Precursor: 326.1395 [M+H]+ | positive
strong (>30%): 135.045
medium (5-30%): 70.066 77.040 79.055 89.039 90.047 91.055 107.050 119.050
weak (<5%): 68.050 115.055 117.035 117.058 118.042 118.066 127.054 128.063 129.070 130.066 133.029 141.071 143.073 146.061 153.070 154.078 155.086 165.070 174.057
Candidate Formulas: C19H19NO4 (+2.5 ppm), C11H24ClN5O2S (-5.2 ppm), C19H20ClN3 (-7.2 ppm); 44 CHNOPSFCl formulas within 10 ppm
Formula: C19H19NO4
Smiles: O=C(O)c1cccc(CC(=O)N2CCC(Oc3ccccc3)C2)c1
Name: 3-{2-oxo-2-[(3R)-3-phenoxypyrrolidin-1-yl]ethyl}benzoic acid
Instrument: Bruker timsTOF Pro 2
Collision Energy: 60 eV
Ccs: 181.7
